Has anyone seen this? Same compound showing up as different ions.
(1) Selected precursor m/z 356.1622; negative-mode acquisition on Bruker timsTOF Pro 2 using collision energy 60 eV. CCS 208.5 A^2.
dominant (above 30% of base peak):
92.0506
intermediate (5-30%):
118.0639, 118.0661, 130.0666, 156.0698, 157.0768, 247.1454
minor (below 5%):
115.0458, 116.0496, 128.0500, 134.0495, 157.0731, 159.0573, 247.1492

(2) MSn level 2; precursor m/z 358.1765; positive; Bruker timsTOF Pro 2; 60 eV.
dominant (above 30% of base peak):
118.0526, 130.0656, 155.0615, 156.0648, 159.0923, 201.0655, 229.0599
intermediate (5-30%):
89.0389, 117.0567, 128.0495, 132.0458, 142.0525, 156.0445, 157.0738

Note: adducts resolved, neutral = 357.1695 from 356.1622 as [M-H]-, 357.1692 from 358.1765 as [M+H]+.
Formula: C19H23N3O4
Fragments: from the [M+H]+ precursor, 201.0655 C11H9N2O2+; 159.0923 C10H11N2+; 155.0615 C10H7N2+; 130.0656 C9H8N+; 128.0495 C9H6N+
Smiles: Cc1c(C(=O)O)cnn1-c1ccc(C(=O)NC(C)C2CCOCC2)cc1
Name: 5-methyl-1-(4-{[1-(oxan-4-yl)ethyl]carbamoyl}phenyl)-1H-pyrazole-4-carboxylic acid
